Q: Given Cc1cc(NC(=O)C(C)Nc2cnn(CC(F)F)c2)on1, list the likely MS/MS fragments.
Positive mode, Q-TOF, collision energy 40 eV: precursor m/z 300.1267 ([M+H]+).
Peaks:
174.084 100
154.077 6
147.073 8
134.071 6
127.067 6
109.064 8
107.061 3
99.056 45
92.031 3
83.060 8
82.053 3
82.029 12
Ion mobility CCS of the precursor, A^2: 167.0
